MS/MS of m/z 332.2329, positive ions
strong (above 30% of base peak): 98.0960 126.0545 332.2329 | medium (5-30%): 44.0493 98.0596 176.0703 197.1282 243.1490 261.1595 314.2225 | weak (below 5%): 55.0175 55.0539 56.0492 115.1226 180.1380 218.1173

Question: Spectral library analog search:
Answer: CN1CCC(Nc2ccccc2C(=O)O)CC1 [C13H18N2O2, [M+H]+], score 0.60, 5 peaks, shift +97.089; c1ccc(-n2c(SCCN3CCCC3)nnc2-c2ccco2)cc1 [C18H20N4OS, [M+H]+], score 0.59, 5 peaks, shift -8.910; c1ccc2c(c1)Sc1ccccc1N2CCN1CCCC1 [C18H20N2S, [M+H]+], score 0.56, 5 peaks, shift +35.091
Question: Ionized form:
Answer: [M+H]+
Question: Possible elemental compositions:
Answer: C9H27F2N9O2 (+0.1 ppm), C19H29N3O2 (-1.1 ppm), C14H30ClN7 (+1.5 ppm), C14H29F4N3O (+2.9 ppm), C12H26FN9O (+3.6 ppm); 7 CHNOPSFCl formulas within 5 ppm
Question: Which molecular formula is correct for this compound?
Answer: C19H29N3O2
Question: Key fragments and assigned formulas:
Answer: 261.1595 C15H21N2O2+, 197.1282 C10H17N2O2+, 126.0545 C6H8NO2+, 98.0960 C6H12N+, 98.0596 C5H8NO+
Question: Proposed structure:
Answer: CC(C)c1ccc(NC(=O)CCC(=O)NCCN2CCCC2)cc1
Question: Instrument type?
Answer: Orbitrap ID-X
Question: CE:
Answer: merged NCE 20/30/60
